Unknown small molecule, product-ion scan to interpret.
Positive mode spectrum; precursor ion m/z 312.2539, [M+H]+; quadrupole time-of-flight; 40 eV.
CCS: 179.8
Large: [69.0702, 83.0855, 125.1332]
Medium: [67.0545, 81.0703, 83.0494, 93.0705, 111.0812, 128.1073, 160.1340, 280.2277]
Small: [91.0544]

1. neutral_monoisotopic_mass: 311.2460
2. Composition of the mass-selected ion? C18H34NO3+
3. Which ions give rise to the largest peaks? 280.2277 C17H30NO2+, 160.1340 C8H18NO2+, 125.1332 C9H17+, 83.0855 C6H11+, 69.0702 C5H9+
4. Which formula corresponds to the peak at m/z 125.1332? C9H17+
5. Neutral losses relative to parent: CH4O (methanol) to 280.2277
6. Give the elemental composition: C18H33NO3
7. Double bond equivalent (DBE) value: 3
8. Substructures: amide, methoxy
9. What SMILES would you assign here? COCC(NC(=O)C1CC(C)CC(C)(C)C1)C1CCOCC1
